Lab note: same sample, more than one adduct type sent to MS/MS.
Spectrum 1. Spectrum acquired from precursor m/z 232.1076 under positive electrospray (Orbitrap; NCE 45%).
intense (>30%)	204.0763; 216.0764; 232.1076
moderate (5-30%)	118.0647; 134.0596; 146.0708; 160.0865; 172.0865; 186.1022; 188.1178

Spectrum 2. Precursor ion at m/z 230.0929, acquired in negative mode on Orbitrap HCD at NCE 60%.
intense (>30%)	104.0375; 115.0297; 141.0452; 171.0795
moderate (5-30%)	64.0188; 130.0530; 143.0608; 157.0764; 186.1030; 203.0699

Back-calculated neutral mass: 231.1003 from 232.1076 as [M+H]+; 231.1002 from 230.0929 as [M-H]-.
{"formula": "C12H13N3O2", "fragments": "from the [M-H]- precursor, 186.1030 C11H12N3-, 171.0795 C10H9N3-, 157.0764 C10H9N2-, 143.0608 C9H7N2-, 141.0452 C9H5N2-", "smiles": "Cc1nn(C)c2nc(C3CC3)cc(C(=O)O)c12"}
